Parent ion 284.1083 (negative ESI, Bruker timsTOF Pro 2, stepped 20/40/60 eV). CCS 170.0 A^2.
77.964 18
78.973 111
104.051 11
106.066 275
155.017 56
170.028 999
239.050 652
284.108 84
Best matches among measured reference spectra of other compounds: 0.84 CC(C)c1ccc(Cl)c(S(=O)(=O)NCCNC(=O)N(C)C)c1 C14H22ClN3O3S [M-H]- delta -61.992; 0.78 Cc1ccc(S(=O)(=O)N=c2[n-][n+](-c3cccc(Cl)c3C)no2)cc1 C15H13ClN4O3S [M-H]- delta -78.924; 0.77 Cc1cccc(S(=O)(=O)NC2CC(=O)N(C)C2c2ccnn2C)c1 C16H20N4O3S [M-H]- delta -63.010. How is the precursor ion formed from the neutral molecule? [M-H]-. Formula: C12H19N3O3S. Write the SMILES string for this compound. O=S(=O)(NCCNC(=O)N(C)C)c1ccccc1C.
